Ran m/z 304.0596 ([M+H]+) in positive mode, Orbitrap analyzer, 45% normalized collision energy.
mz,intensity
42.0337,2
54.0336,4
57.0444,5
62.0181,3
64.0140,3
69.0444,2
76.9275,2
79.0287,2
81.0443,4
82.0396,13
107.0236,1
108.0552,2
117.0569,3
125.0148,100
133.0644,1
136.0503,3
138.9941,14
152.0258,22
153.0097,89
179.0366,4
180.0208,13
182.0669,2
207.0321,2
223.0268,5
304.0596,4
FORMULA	C13H10ClN5O2
SMILES	Clc1ccc(C(=O)Cn2cnc3c(nnn3C)c2=O)cc1
